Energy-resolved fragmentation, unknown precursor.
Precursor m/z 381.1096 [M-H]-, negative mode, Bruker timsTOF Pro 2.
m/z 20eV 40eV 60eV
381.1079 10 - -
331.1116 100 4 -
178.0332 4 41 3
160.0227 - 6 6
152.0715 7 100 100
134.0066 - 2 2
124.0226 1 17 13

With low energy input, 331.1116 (C17H19N2O3S-) is the prominent product ion; with high energy input, 152.0715 (C8H10NO2-) is.
Q: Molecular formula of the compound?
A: C18H20F2N2O3S
Q: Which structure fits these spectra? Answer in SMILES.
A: O=C(CCN1C(=O)C2CCCCC2C1=O)Nc1ccccc1SC(F)F
Q: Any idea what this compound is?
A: N-{2-[(difluoromethyl)sulfanyl]phenyl}-3-(1,3-dioxo-octahydro-1H-isoindol-2-yl)propanamide
